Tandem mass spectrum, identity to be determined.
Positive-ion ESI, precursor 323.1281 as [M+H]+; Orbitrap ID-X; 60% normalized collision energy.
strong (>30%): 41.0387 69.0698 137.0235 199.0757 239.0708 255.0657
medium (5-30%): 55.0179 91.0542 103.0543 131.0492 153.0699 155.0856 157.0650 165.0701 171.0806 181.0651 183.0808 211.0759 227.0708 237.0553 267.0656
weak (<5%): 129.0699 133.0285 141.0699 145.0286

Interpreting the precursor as [M+H]+ gives M = 323.1281 - 1.0073, i.e. 322.1208 Da.
My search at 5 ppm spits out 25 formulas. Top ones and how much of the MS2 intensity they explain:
C11H20FN4O4P +0.6 ppm, 94%
C20H18O4 +1.0 ppm, 100%
C10H16F2N6O4 +2.2 ppm, 96%
Selected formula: C20H18O4 (error +1.0 ppm, RDBE 12).
Formulas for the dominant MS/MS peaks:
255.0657 C15H11O4+, loss of isoprene (C5H8)
239.0708 C15H11O3+, loss of C5H8O
227.0708 C14H11O3+, loss of C6H8O
69.0698 C5H9+, loss of C15H10O4; prenyl cation
41.0387 C3H5+, loss of C17H14O4
NPClassifier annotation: Shikimates and Phenylpropanoids > Isoflavonoids > Isoflavones
Has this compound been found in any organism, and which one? Cullen corylifolium, Erythrina sigmoidea, Erythrina latissima
Verdict: Neobavaisoflavone, formula C20H18O4, SMILES CC(C)=CCc1cc(-c2coc3cc(O)ccc3c2=O)ccc1O.
